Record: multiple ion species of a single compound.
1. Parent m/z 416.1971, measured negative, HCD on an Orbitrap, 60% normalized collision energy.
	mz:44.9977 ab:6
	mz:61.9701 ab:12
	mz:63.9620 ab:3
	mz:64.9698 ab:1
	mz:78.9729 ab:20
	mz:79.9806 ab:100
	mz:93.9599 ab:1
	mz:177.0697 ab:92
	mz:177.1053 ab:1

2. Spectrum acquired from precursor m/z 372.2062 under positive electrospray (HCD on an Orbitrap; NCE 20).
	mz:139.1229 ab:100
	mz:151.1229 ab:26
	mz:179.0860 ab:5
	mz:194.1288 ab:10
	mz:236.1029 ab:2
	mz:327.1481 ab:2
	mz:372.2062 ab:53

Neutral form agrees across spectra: 371.1989 from 416.1971 as [M+HCOO]-, 371.1989 from 372.2062 as [M+H]+.
So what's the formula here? C16H29N5O3S. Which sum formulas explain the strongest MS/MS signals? from the [M+H]+ precursor, 194.1288 C10H16N3O+; 151.1229 C9H15N2+; 139.1229 C8H15N2+. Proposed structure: CCc1nn(C)c(CC)c1CNC(=O)N1CCC(CS(N)(=O)=O)CC1.
